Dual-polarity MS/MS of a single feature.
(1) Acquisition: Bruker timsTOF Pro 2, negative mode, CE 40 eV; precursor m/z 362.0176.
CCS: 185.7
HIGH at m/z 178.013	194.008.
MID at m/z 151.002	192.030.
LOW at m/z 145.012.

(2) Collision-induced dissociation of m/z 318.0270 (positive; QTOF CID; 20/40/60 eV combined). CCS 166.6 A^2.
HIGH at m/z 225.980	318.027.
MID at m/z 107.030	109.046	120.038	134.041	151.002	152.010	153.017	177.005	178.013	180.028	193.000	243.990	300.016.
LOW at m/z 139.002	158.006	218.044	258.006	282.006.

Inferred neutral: 317.0194 from 362.0176 as [M+HCOO]-; 317.0197 from 318.0270 as [M+H]+
formula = C12H12FNO4S2
fragments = from the [M+H]+ precursor, 300.016 C12H11FNO3S2+, 243.990 C9H7FNO2S2+, 225.980 C9H5FNOS2+, 178.013 C9H5FNS+, 109.046 C7H6F+
smiles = O=S(=O)(CC(O)CO)c1nc(-c2ccc(F)cc2)cs1
